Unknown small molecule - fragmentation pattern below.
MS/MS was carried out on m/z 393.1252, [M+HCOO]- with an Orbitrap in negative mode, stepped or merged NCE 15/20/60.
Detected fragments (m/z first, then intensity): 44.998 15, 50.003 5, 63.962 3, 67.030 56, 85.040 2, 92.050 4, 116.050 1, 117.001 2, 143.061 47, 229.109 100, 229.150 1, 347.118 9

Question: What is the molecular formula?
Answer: C16H20N4O3S
Question: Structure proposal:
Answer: CN(C(=O)NCc1ccccc1-n1ccnc1)C1CCS(=O)(=O)C1
